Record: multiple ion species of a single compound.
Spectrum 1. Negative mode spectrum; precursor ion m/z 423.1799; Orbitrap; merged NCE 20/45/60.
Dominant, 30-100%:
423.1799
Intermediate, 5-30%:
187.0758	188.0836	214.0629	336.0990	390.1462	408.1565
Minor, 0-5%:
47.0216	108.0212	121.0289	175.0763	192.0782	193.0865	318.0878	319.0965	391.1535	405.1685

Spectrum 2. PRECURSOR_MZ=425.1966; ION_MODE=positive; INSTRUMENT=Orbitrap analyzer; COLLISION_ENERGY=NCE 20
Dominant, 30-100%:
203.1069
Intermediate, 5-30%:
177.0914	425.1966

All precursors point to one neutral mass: 424.1872 from 423.1799 as [M-H]-, 424.1893 from 425.1966 as [M+H]+.
Formula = C25H28O6
Fragments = from the [M+H]+ precursor, 203.1069 C13H15O2+, 177.0914 C11H13O2+
Class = Stilbenes
Name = Dihydromunduletone
Smiles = COc1c(CC(=O)c2cc3c(cc2O)OC(C)(C)C(O)C3)ccc2c1C=CC(C)(C)O2
